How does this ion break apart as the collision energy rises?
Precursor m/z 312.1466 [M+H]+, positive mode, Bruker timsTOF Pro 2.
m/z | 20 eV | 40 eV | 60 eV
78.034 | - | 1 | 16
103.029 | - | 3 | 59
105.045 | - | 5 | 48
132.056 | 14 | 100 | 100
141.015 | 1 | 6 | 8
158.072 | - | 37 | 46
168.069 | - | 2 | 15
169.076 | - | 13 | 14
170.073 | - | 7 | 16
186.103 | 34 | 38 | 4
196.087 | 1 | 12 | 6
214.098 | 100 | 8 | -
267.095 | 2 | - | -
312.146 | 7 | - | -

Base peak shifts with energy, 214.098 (C12H12N3O+) first, then 132.056 (C7H6N3+) at the top of the ramp.
- Peak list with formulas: 214.098 C12H12N3O+; 196.087 C12H10N3+; 186.103 C11H12N3+; 170.073 C10H8N3+; 169.076 C11H9N2+; 168.069 C11H8N2+; 158.072 C9H8N3+; 132.056 C7H6N3+
- From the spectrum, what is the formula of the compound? C16H17N5O2
- Proper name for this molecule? 1-(3-cyanopyridin-2-yl)-N-(5-methyl-1,2-oxazol-3-yl)piperidine-4-carboxamide
- What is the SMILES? Cc1cc(NC(=O)C2CCN(c3ncccc3C#N)CC2)no1
